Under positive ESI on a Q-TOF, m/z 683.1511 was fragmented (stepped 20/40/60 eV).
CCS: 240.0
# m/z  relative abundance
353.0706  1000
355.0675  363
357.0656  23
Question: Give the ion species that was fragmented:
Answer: [2M+Na]+
Question: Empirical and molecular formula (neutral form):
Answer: C14H19ClN2O3S
